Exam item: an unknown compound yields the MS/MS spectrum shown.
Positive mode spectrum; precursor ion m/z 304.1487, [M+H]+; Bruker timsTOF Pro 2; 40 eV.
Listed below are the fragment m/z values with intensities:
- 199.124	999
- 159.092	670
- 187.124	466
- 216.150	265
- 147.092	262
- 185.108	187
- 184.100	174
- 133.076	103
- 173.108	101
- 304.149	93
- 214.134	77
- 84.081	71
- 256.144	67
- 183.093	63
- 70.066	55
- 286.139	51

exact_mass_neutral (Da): 303.1405. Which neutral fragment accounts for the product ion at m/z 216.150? C3H4OS. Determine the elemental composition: C16H21N3OS. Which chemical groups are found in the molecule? amide, thioether, benzene ring, piperidine, imidazole. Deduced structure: CSCC(=O)N1CCCC(c2nc3cc(C)ccc3[nH]2)C1. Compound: 1-[3-(5-methyl-1H-1,3-benzodiazol-2-yl)piperidin-1-yl]-2-(methylsulfanyl)ethan-1-one.
